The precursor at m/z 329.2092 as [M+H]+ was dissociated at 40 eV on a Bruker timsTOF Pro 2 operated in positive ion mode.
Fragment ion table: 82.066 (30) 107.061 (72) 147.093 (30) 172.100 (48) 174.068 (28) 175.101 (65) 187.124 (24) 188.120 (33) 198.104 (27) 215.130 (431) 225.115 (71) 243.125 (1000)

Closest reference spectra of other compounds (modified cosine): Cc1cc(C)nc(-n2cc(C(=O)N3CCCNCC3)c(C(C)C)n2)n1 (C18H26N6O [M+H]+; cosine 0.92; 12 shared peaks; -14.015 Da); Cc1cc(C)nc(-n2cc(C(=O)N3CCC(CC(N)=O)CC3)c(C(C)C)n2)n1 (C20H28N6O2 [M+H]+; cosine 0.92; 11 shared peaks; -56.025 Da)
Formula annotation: C17H24N6O
Detected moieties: amide; secondary amine; piperazine; pyrazole; pyrimidine
Structure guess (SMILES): Cc1cc(C)nc(-n2cc(C(=O)N3CCNCC3)c(C(C)C)n2)n1
